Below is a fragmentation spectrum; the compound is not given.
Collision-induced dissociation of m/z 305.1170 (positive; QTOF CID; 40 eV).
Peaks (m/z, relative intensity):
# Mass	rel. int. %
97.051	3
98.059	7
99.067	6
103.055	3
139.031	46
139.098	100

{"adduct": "[M+H]+", "formula": "C15H17ClN4O", "smiles": "Cc1cccc(CC(=O)Nc2nnc(C)n2C2CC2)c1Cl", "name": "2-(2-chloro-3-methylphenyl)-N-(4-cyclopropyl-5-methyl-4H-1,2,4-triazol-3-yl)acetamide"}
